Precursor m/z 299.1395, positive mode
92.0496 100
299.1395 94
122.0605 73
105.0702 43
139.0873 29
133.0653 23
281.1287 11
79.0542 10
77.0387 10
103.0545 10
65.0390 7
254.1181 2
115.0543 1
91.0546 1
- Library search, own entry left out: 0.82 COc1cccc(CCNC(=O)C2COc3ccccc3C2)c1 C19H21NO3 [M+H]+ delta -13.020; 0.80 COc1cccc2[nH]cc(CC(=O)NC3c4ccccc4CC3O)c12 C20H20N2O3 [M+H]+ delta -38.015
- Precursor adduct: [M+H]+
- Assigned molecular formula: C17H18N2O3
- Give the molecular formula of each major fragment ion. 139.0873 C7H11N2O+, 133.0653 C9H9O+, 122.0605 C7H8NO+, 105.0702 C8H9+, 92.0496 C6H6N+
- Neutral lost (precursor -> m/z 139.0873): C10H8O2
- Name: N-[(3-methoxypyridin-2-yl)methyl]-3,4-dihydro-2H-1-benzopyran-3-carboxamide
- SMILES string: COc1cccnc1CNC(=O)C1COc2ccccc2C1
- Instrument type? Bruker timsTOF Pro 2
- Energy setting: 20/40/60 eV combined
- CCS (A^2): 165.3
